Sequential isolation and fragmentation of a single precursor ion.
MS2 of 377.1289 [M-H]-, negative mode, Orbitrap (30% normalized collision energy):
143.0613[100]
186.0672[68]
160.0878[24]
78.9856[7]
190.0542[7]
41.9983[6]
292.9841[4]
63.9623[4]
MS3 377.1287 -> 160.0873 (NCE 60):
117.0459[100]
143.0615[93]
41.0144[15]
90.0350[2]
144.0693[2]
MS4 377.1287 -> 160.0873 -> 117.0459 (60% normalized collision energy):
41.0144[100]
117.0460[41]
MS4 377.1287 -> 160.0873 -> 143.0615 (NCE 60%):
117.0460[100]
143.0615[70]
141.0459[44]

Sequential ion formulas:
C17H21N4O4S- -(C8H11NO4S)-> C9H10N3- -(C2H5N)-> C7H5N2-
C17H21N4O4S- -(C8H11NO4S)-> C9H10N3- -(H3N)-> C9H7N2-
formula	C17H22N4O4S
smiles	CC(NC(=O)N1CCOC2(CCS(=O)(=O)C2)C1)c1nc2ccccc2[nH]1
